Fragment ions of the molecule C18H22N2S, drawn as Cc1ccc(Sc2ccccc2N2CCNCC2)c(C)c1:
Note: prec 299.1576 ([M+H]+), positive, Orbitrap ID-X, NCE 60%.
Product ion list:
44.0496	13	C2H6N+
106.0652	10	C7H8N+
109.0108	100	C6H5S+
117.0575	28	C8H7N+
118.0653	13	C8H8N+
120.0810	28	C8H10N+
136.0218	14	C7H6NS+
150.0375	60	C8H8NS+
